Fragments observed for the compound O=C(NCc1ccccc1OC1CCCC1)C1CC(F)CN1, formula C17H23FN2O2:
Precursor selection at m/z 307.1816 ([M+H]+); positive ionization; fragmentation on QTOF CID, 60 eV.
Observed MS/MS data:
S (> 30 %) at m/z 77.0396 79.0553 88.0567 [C4H7FN+] 107.0498.
M (5–30 %) at m/z 68.0506 [C4H6N+].
CCS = 178.1
